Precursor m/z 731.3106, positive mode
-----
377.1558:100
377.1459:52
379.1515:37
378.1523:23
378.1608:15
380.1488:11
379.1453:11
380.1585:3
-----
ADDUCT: [2M+Na]+
FORMULA: C17H24ClFN4O
INSTRUMENT: Bruker timsTOF Pro 2
COLLISION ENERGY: stepped 20/40/60 eV
CCS: 268.4
